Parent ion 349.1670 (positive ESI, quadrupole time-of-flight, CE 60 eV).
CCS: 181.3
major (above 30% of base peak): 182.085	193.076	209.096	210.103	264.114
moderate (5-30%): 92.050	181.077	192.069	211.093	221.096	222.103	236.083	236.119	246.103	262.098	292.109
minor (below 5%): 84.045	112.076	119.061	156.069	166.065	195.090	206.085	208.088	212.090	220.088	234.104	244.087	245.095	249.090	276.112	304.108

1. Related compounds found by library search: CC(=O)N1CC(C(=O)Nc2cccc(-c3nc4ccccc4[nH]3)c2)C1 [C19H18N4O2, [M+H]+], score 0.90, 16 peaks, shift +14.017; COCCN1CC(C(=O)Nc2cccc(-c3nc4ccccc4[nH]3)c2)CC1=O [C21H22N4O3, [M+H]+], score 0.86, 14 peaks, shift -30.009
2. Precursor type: [M+H]+
3. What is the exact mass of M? 348.1586
4. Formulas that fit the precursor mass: C14H26Cl2N6 (+0.4 ppm), C13H20N10S (+1.2 ppm), C20H20N4O2 (+3.2 ppm), C17H24N4O2S (-6.5 ppm); 59 CHNOPSFCl formulas within 10 ppm
5. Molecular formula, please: C20H20N4O2
6. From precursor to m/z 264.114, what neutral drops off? C4H7NO
7. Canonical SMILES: c1ccc2[nH]c(-c3cccc(NC(=O)C4CC(=O)N(CC)C4)c3)nc2c1
8. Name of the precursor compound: N-[3-(1H-1,3-benzodiazol-2-yl)phenyl]-1-ethyl-5-oxopyrrolidine-3-carboxamide
